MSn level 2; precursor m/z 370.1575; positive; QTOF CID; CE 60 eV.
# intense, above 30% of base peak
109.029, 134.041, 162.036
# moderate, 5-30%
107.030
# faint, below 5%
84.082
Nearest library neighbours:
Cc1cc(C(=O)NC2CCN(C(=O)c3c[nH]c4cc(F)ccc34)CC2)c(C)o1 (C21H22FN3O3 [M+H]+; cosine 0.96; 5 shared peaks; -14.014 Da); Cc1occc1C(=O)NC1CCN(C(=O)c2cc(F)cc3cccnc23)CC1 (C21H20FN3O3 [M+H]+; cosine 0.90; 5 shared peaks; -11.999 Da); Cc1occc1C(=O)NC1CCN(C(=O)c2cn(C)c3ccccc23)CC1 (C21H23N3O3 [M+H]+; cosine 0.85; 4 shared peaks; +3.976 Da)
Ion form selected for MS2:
[M+H]+
Formula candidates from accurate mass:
C12H19N9O5 (-1.9 ppm), C20H20FN3O3 (+3.7 ppm), C16H26ClF2NO4 (-4.4 ppm); 76 CHNOPSFCl formulas within 10 ppm
Give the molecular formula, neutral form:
C20H20FN3O3
PRECURSOR_FORMULA:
C20H21FN3O3+
For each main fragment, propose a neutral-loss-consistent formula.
162.036 C9H5FNO+; 134.041 C8H5FN+; 84.082 C5H10N+
What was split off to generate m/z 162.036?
C11H16N2O2
Structure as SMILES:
Cc1occc1C(=O)NC1CCN(C(=O)c2c[nH]c3cc(F)ccc23)CC1
Name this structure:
N-[1-(6-fluoro-1H-indole-3-carbonyl)piperidin-4-yl]-2-methylfuran-3-carboxamide
